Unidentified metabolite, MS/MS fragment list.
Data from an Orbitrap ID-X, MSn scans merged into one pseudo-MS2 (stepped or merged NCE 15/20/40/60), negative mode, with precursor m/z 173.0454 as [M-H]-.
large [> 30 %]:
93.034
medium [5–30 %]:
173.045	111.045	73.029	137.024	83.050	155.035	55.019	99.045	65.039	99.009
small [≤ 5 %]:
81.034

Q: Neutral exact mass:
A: 174.0528
Q: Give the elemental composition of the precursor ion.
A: C7H9O5-
Q: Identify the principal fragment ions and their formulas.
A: 155.035 C7H7O4-; 137.024 C7H5O3-; 111.045 C6H7O2-; 99.045 C5H7O2-; 93.034 C6H5O-; 83.050 C5H7O-; 73.029 C3H5O2-; 55.019 C3H3O-
Q: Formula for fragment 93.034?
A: C6H5O-
Q: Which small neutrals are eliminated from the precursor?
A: H2O (water) to 155.035; H4O2 (two waters) to 137.024
Q: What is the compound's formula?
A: C7H10O5
Q: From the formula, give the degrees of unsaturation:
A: 3
Q: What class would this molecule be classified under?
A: Alcohols and polyols
Q: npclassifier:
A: Shikimates and Phenylpropanoids > Phenolic acids (C6-C1) > Shikimic acids and derivatives
Q: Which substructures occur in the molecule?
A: carboxylic acid, alcohol
Q: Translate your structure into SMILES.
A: O=C(O)C1=CC(O)C(O)C(O)C1
Q: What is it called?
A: shikimic acid
Q: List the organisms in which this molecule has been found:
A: Prunus avium, Solanum lycopersicum, among others
